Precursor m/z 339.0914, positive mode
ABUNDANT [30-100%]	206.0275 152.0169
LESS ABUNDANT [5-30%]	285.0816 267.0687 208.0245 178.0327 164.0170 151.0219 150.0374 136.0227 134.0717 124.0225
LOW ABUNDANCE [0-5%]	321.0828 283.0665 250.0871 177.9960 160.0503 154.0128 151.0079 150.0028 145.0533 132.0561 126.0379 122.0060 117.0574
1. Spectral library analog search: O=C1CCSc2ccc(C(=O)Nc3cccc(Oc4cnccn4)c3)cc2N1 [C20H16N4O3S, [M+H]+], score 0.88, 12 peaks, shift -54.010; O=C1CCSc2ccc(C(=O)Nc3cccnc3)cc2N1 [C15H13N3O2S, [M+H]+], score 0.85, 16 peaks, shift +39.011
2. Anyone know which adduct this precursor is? [M+H]+
3. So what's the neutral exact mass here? 338.0837
4. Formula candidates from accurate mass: C17H14N4O2S (+1.1 ppm), C7H21ClFN6O2PS (-4.6 ppm), C16H16ClF5 (-5.8 ppm), C9H10F4N8O2 (-6.4 ppm); 103 CHNOPSFCl formulas within 10 ppm
5. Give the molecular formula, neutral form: C17H14N4O2S
6. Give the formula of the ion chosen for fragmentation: C17H15N4O2S+
7. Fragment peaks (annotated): 285.0816 C14H13N4OS+; 206.0275 C10H8NO2S+; 178.0327 C9H8NOS+; 164.0170 C8H6NOS+; 152.0169 C7H6NOS+
8. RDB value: 13
9. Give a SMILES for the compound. O=C1CCSc2ccc(C(=O)Nc3ccc4[nH]ncc4c3)cc2N1
10. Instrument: Bruker timsTOF Pro 2
11. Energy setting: 40 eV
12. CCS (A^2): 196.8
